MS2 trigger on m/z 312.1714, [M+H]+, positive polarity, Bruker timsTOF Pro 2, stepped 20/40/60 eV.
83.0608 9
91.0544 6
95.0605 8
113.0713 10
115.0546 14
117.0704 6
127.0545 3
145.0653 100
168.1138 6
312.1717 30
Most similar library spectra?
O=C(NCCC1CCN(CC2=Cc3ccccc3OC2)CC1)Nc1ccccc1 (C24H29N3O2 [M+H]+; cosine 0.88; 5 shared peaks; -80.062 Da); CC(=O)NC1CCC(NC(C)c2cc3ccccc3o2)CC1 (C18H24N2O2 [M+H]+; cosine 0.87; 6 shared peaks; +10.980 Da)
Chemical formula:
C18H21N3O2
Molecular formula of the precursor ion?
C18H22N3O2+
Give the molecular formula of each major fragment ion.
168.1138 C8H14N3O+, 145.0653 C10H9O+, 117.0704 C9H9+, 115.0546 C9H7+, 113.0713 C5H9N2O+, 95.0605 C5H7N2+, 91.0544 C7H7+, 83.0608 C4H7N2+
Assign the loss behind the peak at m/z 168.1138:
C10H8O
Anyone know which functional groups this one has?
secondary amine; benzene ring; furan; pyrazole
Canonical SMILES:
Cc1oc2ccccc2c1CNC1CCOC1c1ccnn1C
What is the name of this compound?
(2S,3S)-N-[(2-methyl-1-benzofuran-3-yl)methyl]-2-(1-methyl-1H-pyrazol-5-yl)oxolan-3-amine
